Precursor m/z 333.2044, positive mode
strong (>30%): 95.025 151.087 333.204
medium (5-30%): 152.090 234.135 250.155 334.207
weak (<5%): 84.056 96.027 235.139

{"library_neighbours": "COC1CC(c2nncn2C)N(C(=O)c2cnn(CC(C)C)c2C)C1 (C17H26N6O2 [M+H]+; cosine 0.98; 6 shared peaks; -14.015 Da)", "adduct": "[M+H]+", "neutral_mass": "332.1961", "formula": "C16H24N6O2", "precursor_ion": "C16H25N6O2+", "fragments": "250.155 C13H20N3O2+; 151.087 C8H11N2O+; 95.025 C4H3N2O+", "groups": "amide, methoxy, pyrrolidine, pyrazole", "smiles": "CC(C)Cn1cc(C(=O)N2CC(OC)CC2c2nncn2C)cn1", "instrument": "Bruker timsTOF Pro 2", "collision_energy": "stepped 20/40/60 eV", "ccs": "185.1"}
